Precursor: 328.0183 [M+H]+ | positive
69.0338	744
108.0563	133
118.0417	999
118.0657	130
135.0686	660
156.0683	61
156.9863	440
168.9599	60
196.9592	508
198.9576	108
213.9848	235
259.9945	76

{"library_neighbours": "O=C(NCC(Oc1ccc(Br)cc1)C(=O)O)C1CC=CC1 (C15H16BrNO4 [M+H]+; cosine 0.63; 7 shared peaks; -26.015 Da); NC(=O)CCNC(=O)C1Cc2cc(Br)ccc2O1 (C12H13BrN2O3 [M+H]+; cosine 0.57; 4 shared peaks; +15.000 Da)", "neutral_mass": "327.0106", "formula": "C13H14BrNO4", "fragments": "196.9592 C8H6BrO+; 135.0686 C8H9NO+; 118.0417 C8H6O+; 108.0563 C7H8O+; 69.0338 C4H5O+", "rdbe": "7", "groups": "carboxylic acid; amide; benzene ring; aryl bromide", "smiles": "O=C(NCC(Oc1ccc(Br)cc1)C(=O)O)C1CC1", "instrument": "Bruker timsTOF Pro 2", "collision_energy": "40 eV", "ccs": "241.6"}
